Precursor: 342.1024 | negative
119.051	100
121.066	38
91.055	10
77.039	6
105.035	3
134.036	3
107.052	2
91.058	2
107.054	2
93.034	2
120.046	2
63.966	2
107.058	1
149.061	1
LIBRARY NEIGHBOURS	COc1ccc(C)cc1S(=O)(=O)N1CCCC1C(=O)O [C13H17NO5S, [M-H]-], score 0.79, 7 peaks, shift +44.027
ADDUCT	[M-H]-
FORMULA	C15H21NO6S
FRAGMENTS	121.066 C8H9O-; 119.051 C8H7O-; 91.055 C7H7-
RDBE	6
SMILES	COCc1ccc(OC)c(S(=O)(=O)N2CCCCC2C(=O)O)c1
INSTRUMENT	Bruker timsTOF Pro 2
COLLISION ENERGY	60 eV
CCS	175.3
